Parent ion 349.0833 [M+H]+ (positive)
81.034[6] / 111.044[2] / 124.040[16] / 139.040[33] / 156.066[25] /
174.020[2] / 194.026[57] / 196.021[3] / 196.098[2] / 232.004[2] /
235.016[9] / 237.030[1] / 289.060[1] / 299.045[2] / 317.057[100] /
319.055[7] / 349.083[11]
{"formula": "C14H15F3N2O3S", "groups": "amide; methoxy; furan; thiazole; trifluoromethyl", "smiles": "c1(C(F)(F)F)csc(C(CC)NC(=O)c2ccc(COC)o2)n1", "instrument": "Bruker timsTOF Pro 2", "collision_energy": "20 eV", "ccs": "175.1"}
